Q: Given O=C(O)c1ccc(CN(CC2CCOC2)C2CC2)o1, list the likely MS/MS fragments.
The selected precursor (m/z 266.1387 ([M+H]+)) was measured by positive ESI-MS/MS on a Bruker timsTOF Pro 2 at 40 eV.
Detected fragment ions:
125.024 (100), 97.029 (37), 79.018 (36), 81.034 (4), 69.034 (3)
CCS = 157.3
